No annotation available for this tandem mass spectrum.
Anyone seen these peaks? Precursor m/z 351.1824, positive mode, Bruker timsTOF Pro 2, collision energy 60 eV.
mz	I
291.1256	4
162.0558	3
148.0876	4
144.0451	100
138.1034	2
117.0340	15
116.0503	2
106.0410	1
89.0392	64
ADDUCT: [M+H]+
FORMULA: C20H22N4O2
NAME: 1-propoxy-N-{4H,5H,6H,7H-pyrazolo[1,5-a]pyridin-2-yl}isoquinoline-3-carboxamide
SMILES: CCCOc1nc(C(=O)Nc2cc3n(n2)CCCC3)cc2ccccc12
